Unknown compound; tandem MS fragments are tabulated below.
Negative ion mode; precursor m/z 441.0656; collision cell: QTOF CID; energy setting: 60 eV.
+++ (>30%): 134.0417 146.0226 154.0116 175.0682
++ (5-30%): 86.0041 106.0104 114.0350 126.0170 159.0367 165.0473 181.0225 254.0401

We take [M-H]-, so the intact neutral weighs 441.0656 + 1.0073 = 442.0729 Da.
Accurate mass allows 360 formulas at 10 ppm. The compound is C18H14F4N4O3S (+1.4 ppm, 12 rings plus double bonds).
Subformula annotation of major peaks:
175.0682 C10H8FN2-, loss of C8H5F3N2O3S
165.0473 C8H6FN2O-, loss of C10H7F3N2O2S
159.0367 C9H4FN2-, loss of C9H9F3N2O3S
146.0226 C6H3F3N-, loss of C12H10FN3O3S
106.0104 C6HFN-, loss of C12H12F3N3O3S
Proposed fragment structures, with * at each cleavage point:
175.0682 *c1cnn(-c2ccc(F)cc2)c1C
159.0367 *c1cnn(-c2ccc(F)cc2)c1*
146.0226 *Nc1ccc(F)c(F)c1F
Result: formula C18H14F4N4O3S, SMILES Cc1c(S(=O)(=O)NCC(=O)Nc2ccc(F)c(F)c2F)cnn1-c1ccc(F)cc1
